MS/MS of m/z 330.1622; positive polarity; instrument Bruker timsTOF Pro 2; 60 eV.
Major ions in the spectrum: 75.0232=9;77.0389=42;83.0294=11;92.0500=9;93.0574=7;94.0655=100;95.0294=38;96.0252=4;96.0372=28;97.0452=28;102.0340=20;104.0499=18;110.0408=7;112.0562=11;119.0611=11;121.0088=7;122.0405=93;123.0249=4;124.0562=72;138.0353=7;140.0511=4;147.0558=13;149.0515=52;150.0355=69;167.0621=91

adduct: [M+H]+
formula: C18H20FN3O2
smiles: CC(C)N(C(=O)CNc1ccc(F)c(C(N)=O)c1)c1ccccc1
